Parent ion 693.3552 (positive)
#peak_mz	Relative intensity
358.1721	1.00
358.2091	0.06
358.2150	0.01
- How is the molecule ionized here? [2M+Na]+
- What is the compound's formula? C15H24F3N3O2
- MS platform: Bruker timsTOF Pro 2
- CE: 40 eV
- Collision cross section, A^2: 249.4
